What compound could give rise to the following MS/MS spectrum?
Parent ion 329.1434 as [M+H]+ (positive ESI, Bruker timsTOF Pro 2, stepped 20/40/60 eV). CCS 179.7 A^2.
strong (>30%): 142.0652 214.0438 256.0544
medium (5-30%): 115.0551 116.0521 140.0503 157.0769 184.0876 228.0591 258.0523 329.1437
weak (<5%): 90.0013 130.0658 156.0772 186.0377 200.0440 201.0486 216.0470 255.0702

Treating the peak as [M+H]+ leaves a neutral of 329.1434 - 1.0073 = 328.1361 Da.
Mass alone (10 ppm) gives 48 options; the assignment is C17H20N4OS, error +1.0 ppm, RDBE 10.
Explained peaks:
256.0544 C13H10N3OS+, loss of C4H11N
228.0591 C12H10N3S+, loss of C5H11NO
214.0438 C11H8N3S+, loss of C6H13NO
184.0876 C11H10N3+, loss of C6H11NOS
116.0521 C5H10NS+, loss of C12H11N3O
Result: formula C17H20N4OS, SMILES c12ccccc1c(C)cc1nnc(SCC(=O)NC(C)CC)n12
